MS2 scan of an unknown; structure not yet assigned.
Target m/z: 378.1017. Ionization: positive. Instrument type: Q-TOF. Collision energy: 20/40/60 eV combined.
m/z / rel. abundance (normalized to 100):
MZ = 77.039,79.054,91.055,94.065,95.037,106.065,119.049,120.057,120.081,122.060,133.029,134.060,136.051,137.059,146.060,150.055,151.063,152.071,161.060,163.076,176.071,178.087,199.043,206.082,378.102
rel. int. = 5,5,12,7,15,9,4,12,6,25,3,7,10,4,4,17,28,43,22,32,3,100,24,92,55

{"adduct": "[M+H]+", "neutral_mass": "377.0933", "precursor_ion": "C18H20NO6S+", "fragments": "206.082 C11H12NO3+, 199.043 C9H11O3S+, 178.087 C10H12NO2+, 161.060 C10H9O2+, 152.071 C8H10NO2+, 151.063 C8H9NO2+, 150.055 C8H8NO2+, 122.060 C7H8NO+", "formula": "C18H19NO6S", "rdbe": "10", "groups": "amide, sulfone, benzene ring", "smiles": "CC(Oc1ccc(S(C)(=O)=O)cc1)C(=O)Nc1ccc2c(c1)OCCO2"}
